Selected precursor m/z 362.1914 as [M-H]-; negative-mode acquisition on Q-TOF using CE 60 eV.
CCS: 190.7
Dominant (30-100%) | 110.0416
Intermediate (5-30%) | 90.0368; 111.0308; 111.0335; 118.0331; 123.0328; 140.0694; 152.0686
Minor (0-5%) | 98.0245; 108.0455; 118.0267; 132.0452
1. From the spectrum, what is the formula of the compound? C19H26FN3O3
2. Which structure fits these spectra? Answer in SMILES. CCN(CC(=O)NC(C)(C)C)C(=O)C1CC(=O)N(c2ccccc2F)C1
